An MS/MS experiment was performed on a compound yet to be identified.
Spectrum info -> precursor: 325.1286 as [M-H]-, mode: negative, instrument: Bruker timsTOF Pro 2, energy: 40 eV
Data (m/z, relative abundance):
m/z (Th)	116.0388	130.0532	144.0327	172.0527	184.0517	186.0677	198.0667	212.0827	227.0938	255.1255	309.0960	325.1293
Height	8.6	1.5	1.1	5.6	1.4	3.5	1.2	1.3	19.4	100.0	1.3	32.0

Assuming [M-H]-, subtracting the adduct gives 325.1286 + 1.0073 = 326.1359 Da for the neutral.
formula_candidates=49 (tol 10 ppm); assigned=C15H17F3N4O; error=+1.3 ppm; rdbe=8
With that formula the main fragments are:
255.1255 C14H15N4O-, loss of CHF3
227.0938 C12H11N4O-, loss of C3H5F3
186.0677 C10H8N3O-, loss of C5H8F3N
172.0527 C9H6N3O-, loss of C6H10F3N
The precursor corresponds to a C15H17F3N4O species with structure O=C(c1ccc2[nH]cnc2c1)N1CCN(C(C)C(F)(F)F)CC1.
